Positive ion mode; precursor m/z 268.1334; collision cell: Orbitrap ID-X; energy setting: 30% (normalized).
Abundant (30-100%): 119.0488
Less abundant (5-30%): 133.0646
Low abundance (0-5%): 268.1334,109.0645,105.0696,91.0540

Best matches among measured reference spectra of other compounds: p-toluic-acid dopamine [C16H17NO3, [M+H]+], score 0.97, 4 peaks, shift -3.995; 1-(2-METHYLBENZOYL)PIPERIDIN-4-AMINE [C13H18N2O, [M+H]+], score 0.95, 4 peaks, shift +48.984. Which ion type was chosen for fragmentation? [M+H]+. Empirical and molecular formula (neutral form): C17H17NO2. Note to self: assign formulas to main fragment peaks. 133.0646 C9H9O+; 119.0488 C8H7O+. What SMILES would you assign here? Cc1cccc(C(=O)NC2COc3ccccc3C2)c1.
